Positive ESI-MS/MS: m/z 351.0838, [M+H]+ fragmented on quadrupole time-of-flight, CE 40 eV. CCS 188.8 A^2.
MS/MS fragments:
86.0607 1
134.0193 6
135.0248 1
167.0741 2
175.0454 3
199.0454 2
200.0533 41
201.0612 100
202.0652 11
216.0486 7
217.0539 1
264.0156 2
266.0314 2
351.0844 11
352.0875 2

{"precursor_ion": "C16H19N2O3S2+", "fragments": "200.0533 C12H10NS+, 175.0454 C10H9NS+", "formula": "C16H18N2O3S2", "groups": "sulfonamide, benzene ring, morpholine, thiazole", "name": "4-[4-(2-cyclopropyl-1,3-thiazol-4-yl)benzenesulfonyl]morpholine", "smiles": "N1(S(=O)(=O)c2ccc(-c3csc(C4CC4)n3)cc2)CCOCC1"}
